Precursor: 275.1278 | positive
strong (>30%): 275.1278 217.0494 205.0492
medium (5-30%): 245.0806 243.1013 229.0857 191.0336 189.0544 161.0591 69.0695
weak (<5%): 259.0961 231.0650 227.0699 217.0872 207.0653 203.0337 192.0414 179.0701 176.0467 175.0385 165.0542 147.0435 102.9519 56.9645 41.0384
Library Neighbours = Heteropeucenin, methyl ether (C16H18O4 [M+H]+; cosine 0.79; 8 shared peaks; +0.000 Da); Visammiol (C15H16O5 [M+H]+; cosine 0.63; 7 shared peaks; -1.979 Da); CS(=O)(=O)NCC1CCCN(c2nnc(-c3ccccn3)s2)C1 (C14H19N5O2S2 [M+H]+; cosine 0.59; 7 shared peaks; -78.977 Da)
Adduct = [M+H]+
Candidate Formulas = C16H18O4 (+0.1 ppm), C7H20FN4O4P (-0.4 ppm), C9H18N6O2S (-2.4 ppm), C13H19FO5 (-4.1 ppm), C17H14N4 (-4.8 ppm); 13 CHNOPSFCl formulas within 5 ppm
Formula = C16H18O4
Precursor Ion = C16H19O4+
Fragments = 245.0806 C14H13O4+; 243.1013 C15H15O3+; 229.0857 C14H13O3+; 217.0494 C12H9O4+; 205.0492 C11H9O4+; 191.0336 C10H7O4+; 189.0544 C11H9O3+; 69.0695 C5H9+
Smiles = COc1cc2oc(=O)ccc2c(OC)c1CC=C(C)C
Name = Toddaculin
Instrument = Orbitrap ID-X
Collision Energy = NCE 45%
